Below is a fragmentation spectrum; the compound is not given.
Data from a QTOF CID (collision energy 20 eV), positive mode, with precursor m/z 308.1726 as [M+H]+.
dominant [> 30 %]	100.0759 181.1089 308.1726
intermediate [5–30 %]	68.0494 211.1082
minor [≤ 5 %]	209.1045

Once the [M+H]+ adduct is accounted for, M = 308.1726 - 1.0073 = 307.1653 Da.
Mass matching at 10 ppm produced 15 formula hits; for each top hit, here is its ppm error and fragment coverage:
C12H26N3O4P -2.5 ppm, 93%
C14H21N5O3 +2.9 ppm, 100%
C13H26ClN3O3 -3.1 ppm, 93%
C14H29NO2S2 +4.4 ppm, 100%
C12H18FN9 -5.2 ppm, 99%
No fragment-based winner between C14H21N5O3 and C14H29NO2S2; C14H21N5O3 is assigned (+2.9 ppm, RDBE 7).
Consistent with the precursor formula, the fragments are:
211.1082 C10H15N2O3+, loss of C4H7N3
181.1089 C8H13N4O+, loss of C6H9NO2
100.0759 C5H10NO+, loss of C9H12N4O2
68.0494 C4H6N+, loss of C10H16N4O3
The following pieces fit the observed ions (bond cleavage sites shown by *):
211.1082 *CCN(CC(*)=O)C(=O)C1CC(OC)CN1
181.1089 *N1CCN(c2cnn(C)c2)C(=O)C1
100.0759 *C1CC(OC)CN1
68.0494 *C1CNC(*)C1
The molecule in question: 4-[(2S,4S)-4-methoxypyrrolidine-2-carbonyl]-1-(1-methyl-1H-pyrazol-4-yl)piperazin-2-one (C14H21N5O3), SMILES C1CN(C(=O)C2CC(OC)CN2)CC(=O)N1c1cnn(C)c1.
